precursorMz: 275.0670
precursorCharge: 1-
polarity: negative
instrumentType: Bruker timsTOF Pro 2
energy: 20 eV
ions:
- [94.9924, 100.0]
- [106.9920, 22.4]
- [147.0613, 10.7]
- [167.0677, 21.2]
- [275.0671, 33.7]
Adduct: [M-H]-
Formula: C11H14F2N2O2S
Fragments: 167.0677 C10H9F2-, 106.9920 CH3N2O2S-, 94.9924 H3N2O2S-
Smiles: NS(=O)(=O)N1CCCC(c2cc(F)ccc2F)C1
